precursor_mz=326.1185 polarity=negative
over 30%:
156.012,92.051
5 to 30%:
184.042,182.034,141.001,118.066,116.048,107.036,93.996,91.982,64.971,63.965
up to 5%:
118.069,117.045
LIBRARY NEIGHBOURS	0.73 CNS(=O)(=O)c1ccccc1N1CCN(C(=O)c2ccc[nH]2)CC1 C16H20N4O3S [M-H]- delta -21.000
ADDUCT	[M-H]-
NEUTRAL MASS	327.1253
FORMULA	C14H21N3O4S
GROUPS	carboxylic acid, tertiary amine, aniline nitrogen, sulfonamide, benzene ring, piperazine
SMILES	CNS(=O)(=O)c1ccccc1N1CCN(C(C)C(=O)O)CC1
INSTRUMENT	Bruker timsTOF Pro 2
COLLISION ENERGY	60 eV
CCS	171.7
